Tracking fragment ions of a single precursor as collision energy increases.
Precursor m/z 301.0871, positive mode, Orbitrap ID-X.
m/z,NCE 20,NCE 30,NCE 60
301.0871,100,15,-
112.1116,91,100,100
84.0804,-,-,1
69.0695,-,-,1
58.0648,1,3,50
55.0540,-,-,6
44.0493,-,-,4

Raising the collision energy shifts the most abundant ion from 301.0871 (C14H19Cl2N2O+) to 112.1116 (C7H14N+).
What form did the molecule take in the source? [M+H]+. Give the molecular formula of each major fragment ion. 112.1116 C7H14N+; 58.0648 C3H8N+. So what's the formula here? C14H18Cl2N2O. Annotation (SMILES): O=C(CN1CCCCCC1)Nc1cc(Cl)cc(Cl)c1. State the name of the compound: 2-(1-azepanyl)-N-(3,5-dichlorophenyl)acetamide.
